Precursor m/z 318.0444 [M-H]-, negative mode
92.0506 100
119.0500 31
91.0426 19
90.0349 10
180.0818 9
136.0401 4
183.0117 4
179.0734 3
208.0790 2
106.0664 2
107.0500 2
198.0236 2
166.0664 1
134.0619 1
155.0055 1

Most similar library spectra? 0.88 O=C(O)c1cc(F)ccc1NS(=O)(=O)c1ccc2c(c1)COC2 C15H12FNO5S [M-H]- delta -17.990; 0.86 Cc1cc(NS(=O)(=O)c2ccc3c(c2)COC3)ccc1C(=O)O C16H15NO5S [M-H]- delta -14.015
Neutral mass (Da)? 319.0514
Formula: C15H13NO5S
What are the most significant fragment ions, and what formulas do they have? 136.0401 C7H6NO2-; 119.0500 C8H7O-; 92.0506 C6H6N-; 91.0426 C6H5N-; 90.0349 C6H4N-
Single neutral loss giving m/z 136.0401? C8H6O3S
What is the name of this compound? 3-(1,3-dihydro-2-benzofuran-5-sulfonamido)benzoic acid
Write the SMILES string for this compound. O=C(O)c1cccc(NS(=O)(=O)c2ccc3c(c2)COC3)c1
Which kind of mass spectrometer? Bruker timsTOF Pro 2
Which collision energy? 60 eV
CCS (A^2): 172.5
